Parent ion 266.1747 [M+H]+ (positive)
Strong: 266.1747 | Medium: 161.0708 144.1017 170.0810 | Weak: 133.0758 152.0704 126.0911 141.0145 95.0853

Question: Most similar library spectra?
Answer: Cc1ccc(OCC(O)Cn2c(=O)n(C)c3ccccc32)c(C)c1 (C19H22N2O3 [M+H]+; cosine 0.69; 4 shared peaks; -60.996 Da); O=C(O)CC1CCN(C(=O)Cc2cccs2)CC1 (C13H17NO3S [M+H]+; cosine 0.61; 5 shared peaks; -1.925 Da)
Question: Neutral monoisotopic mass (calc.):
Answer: 265.1678
Question: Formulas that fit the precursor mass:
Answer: C15H23NO3 (-1.4 ppm), C9H24N5O2P (+2.5 ppm), C8H20FN7O2 (+4.4 ppm); 6 CHNOPSFCl formulas within 5 ppm
Question: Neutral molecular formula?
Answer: C15H23NO3
Question: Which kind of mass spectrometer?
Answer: Orbitrap ID-X
Question: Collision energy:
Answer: NCE 20
